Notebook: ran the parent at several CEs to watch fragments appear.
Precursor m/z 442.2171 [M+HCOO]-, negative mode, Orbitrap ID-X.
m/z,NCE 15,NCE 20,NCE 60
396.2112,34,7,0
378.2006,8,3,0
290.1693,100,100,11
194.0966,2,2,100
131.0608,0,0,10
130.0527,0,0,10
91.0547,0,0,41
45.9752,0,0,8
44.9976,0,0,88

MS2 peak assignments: 396.2112 C23H30N3OS-, 290.1693 C16H24N3S-, 91.0547 C7H7-. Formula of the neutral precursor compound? C23H31N3OS. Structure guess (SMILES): CN(C)C1CCCCC1NC(=S)NC(c1ccccc1)C(O)c1ccccc1.
